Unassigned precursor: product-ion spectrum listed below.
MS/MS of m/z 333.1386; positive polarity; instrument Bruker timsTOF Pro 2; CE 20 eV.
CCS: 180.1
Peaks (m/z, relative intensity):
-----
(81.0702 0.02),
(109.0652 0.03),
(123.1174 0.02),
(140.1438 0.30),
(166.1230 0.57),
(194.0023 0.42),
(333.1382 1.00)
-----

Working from [M+H]+: M = 333.1386 - 1.0073 = 332.1313 Da.
Of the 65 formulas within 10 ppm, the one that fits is C16H20N4O2S (+1.9 ppm, RDBE 9).
So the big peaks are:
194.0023 C7H4N3O2S+, loss of C9H17N
166.1230 C10H16NO+, loss of C6H5N3OS
140.1438 C9H18N+, loss of C7H3N3O2S
109.0652 C7H9O+, loss of C9H12N4OS
The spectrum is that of N-[5-(furan-2-yl)-1,3,4-thiadiazol-2-yl]-3-methyl-octahydro-1H-indole-1-carboxamide, C16H20N4O2S, SMILES CC1CN(C(=O)Nc2nnc(-c3ccco3)s2)C2CCCCC12.
